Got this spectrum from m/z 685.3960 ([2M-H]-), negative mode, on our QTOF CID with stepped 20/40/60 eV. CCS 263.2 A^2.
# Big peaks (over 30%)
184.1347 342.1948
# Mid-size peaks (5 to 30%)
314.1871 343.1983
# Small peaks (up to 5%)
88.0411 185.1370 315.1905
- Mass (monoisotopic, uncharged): 343.2008
- Fragmentation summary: 342.1948 C18H24N5O2-; 184.1347 C10H18NO2-; 88.0411 C3H6NO2-
- formula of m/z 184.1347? C10H18NO2-
- Chemical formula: C18H25N5O2
- What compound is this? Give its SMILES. n1n[nH]c(-c2ccc(CNC(=O)C(C)OC3CCCCCC3)cc2)n1
- Record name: 2-(cycloheptyloxy)-N-{[4-(1H-1,2,3,4-tetrazol-5-yl)phenyl]methyl}propanamide
